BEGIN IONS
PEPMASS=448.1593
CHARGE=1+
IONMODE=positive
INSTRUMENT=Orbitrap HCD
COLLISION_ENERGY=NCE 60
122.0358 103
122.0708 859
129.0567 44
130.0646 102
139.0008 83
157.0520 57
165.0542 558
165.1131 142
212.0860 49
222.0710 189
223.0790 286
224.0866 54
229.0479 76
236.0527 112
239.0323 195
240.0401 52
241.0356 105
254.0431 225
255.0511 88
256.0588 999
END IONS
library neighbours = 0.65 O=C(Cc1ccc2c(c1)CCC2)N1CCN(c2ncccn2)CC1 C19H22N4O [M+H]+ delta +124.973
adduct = [M+H]+
formula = C24H22FN5OS
groups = amide, benzene ring, indole, piperazine, pyrimidine, aryl fluoride
smiles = O=C(Cc1c(Sc2cccc(F)c2)[nH]c2ccccc12)N1CCN(c2ncccn2)CC1
name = 2-{2-[(3-FLUOROPHENYL)SULFANYL]-1H-INDOL-3-YL}-1-[4-(PYRIMIDIN-2-YL)PIPERAZIN-1-YL]ETHAN-1-ONE
